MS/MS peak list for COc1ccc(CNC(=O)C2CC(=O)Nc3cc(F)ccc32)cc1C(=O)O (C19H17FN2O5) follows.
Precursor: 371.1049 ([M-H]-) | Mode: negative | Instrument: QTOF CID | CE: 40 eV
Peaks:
190.0309 22 C10H5FNO2-
164.0522 999 C9H7FNO-
162.0359 302 C9H5FNO-
149.0281 38 C8H4FNO-
146.0407 271 C9H5FN-
136.0562 40 C8H7FN-
134.0413 76 C8H5FN-
